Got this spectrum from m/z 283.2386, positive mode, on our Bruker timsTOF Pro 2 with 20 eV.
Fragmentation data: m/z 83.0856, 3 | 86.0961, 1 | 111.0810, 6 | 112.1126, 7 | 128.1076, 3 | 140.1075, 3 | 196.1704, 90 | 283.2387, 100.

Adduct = [M+H]+
Neutral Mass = 282.2307
Candidate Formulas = C16H30N2O2 (+2.1 ppm), C9H27FN8O (+7.6 ppm)
Formula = C16H30N2O2
Fragments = 196.1704 C12H22NO+; 112.1126 C7H14N+; 111.0810 C7H11O+
Rdbe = 3
Smiles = CC(C)C(CNC(=O)C1CCCCC1)N1CCOCC1
